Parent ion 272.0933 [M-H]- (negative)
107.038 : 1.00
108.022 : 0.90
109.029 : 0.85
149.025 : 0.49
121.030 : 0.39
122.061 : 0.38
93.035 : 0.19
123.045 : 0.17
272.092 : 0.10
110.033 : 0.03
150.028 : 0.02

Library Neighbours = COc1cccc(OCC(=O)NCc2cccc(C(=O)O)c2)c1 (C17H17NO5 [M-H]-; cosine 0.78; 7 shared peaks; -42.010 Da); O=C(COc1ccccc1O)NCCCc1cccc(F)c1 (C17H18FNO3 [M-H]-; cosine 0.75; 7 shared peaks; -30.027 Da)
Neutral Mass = 273.1001
Candidate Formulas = C15H15NO4 (+1.7 ppm), C7H19N3O6S (+4.1 ppm), C7H20ClN5O2S (-7.5 ppm), C10H21F2NOS2 (-9.8 ppm); 25 CHNOPSFCl formulas within 10 ppm
Formula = C15H15NO4
Name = 2-(2-hydroxyphenoxy)-N-(2-methoxyphenyl)acetamide
Smiles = COc1ccccc1NC(=O)COc1ccccc1O
Instrument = Bruker timsTOF Pro 2
Collision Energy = 20/40/60 eV combined
Ccs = 160.5
